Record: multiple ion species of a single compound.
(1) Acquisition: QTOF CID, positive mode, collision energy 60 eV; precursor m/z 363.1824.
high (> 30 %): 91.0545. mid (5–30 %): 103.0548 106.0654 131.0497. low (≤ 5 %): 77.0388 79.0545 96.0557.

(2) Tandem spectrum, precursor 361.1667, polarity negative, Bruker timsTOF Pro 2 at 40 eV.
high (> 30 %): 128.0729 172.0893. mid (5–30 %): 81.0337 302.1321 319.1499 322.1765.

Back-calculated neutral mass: 362.1751 from 363.1824 as [M+H]+, 362.1740 from 361.1667 as [M-H]-.
What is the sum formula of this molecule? C21H22N4O2
Give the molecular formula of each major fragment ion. from the [M-H]- precursor, 302.1321 C19H16N3O-; 172.0893 C10H10N3-
Which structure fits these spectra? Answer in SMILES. CC(=O)NC(CC(=O)Nc1ccnn1Cc1ccccc1)c1ccccc1
